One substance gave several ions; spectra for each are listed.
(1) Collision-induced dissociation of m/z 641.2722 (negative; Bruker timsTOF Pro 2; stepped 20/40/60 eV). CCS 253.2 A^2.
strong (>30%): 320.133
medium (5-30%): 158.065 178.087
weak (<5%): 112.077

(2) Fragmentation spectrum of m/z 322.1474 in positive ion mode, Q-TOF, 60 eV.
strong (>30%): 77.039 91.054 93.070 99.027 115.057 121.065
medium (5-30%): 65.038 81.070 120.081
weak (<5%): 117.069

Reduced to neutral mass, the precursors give 321.1397 from 641.2722 as [2M-H]-; 321.1401 from 322.1474 as [M+H]+.
1. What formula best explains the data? C17H23NO3S
2. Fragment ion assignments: from the [2M-H]- precursor, 320.133 C17H22NO3S-; 178.087 C10H12NO2-; 158.065 C7H12NOS-
3. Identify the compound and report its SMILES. Cc1ccccc1C(CC(=O)O)NC(=O)CC1CCSCC1
